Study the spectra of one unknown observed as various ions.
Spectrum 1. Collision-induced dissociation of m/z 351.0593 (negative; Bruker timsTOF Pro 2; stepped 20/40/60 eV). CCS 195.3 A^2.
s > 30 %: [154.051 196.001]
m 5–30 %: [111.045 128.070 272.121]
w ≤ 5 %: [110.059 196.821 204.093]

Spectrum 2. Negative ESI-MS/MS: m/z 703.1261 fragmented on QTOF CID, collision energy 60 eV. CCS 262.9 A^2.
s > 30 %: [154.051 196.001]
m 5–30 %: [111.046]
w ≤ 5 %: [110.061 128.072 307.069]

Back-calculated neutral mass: 352.0666 from 351.0593 as [M-H]-, 352.0667 from 703.1261 as [2M-H]-.
FORMULA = C14H16N4O3S2
FRAGMENTS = from the [2M-H]- precursor, 196.001 C7H6N3S2-, 154.051 C7H8NO3-, 128.072 C6H10NO2-, 111.046 C6H7O2-
SMILES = Cc1ccsc1-c1nsc(NC(=O)NC2CCC(C(=O)O)C2)n1
